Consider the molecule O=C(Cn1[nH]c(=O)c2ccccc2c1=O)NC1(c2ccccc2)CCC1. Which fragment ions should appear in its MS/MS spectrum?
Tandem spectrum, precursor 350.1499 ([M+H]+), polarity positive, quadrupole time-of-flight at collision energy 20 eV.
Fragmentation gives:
peak	mz	norm. int.	annotation
1	131.086	22	C10H11+
2	175.051	2	C9H7N2O2+
3	203.046	100	C10H7N2O3+
4	220.072	20	C10H10N3O3+
Collision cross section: 250.4
